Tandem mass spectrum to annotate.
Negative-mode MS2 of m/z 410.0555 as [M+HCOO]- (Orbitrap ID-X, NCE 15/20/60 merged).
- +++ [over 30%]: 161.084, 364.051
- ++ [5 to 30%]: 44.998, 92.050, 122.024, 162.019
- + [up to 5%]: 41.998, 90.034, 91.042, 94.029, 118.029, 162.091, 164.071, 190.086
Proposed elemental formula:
C18H17Cl2NO3
Proposed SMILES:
CC(C)C(=O)Nc1cccc(C(=O)OCc2ccc(Cl)c(Cl)c2)c1
